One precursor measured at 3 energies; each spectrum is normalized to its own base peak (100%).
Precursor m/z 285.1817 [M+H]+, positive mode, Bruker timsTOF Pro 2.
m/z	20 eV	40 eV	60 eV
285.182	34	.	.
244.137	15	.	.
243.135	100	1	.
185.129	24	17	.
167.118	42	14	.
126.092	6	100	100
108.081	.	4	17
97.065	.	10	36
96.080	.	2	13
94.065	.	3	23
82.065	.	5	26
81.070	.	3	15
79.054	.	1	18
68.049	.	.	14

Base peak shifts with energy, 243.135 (C11H19N2O4+) first, then 126.092 (C7H12NO+) at the top of the ramp.
Formula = C14H24N2O4
Smiles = N(C)C(=O)C12CCOCC1CN(C(=O)COC(C)C)C2
